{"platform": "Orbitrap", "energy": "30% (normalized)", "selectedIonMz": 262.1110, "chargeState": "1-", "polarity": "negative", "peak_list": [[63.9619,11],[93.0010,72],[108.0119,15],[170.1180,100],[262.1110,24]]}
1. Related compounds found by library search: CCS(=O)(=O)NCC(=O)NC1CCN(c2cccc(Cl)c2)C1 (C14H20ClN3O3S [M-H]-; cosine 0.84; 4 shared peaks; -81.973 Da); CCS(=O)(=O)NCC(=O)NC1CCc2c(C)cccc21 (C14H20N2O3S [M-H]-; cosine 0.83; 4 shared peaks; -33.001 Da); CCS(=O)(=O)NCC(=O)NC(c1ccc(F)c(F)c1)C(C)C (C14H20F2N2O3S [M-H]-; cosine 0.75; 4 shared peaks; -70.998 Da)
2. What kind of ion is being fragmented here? [M-H]-
3. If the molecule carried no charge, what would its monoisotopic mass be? 263.1191
4. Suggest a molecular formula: C11H21NO4S
5. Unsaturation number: 2
6. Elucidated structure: C(CC1CCCCC1)(NS(=O)(=O)CC)C(=O)O
